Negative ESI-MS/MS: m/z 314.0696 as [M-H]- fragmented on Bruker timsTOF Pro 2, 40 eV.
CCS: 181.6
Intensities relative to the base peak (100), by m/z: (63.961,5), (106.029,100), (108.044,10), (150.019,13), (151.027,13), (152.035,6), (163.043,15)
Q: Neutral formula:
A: C13H17NO6S
Q: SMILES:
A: O=C(O)c1ccc(NS(=O)(=O)CC2CCCCO2)c(O)c1
Q: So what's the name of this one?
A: 3-hydroxy-4-[(oxan-2-yl)methanesulfonamido]benzoic acid
